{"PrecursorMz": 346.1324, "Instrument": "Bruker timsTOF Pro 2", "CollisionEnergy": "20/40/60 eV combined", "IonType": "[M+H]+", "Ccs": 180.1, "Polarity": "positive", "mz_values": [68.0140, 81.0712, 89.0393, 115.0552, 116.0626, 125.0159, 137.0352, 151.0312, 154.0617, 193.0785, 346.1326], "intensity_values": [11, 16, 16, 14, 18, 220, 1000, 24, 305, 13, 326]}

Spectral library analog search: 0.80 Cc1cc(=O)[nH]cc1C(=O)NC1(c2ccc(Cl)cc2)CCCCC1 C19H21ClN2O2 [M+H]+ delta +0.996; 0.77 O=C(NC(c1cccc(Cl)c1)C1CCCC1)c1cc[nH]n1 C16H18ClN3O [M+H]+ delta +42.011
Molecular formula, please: C18H20ClN3O2
Structure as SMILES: O=C(NC1CCCC(c2cccc(Cl)c2)C1)c1cc2n(n1)CCO2
